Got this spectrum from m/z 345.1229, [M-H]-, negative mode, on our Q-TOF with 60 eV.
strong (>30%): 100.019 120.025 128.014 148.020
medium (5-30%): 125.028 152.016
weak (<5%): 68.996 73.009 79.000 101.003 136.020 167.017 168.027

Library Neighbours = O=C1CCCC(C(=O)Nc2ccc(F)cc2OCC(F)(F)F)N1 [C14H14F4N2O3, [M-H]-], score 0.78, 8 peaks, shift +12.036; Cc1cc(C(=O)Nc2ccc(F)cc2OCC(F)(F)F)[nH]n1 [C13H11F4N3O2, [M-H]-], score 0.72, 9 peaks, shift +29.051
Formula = C16H18F4N2O2
Rdbe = 7
Smiles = O=C(Nc1ccc(F)cc1OCC(F)(F)F)C1CC12CCNCC2
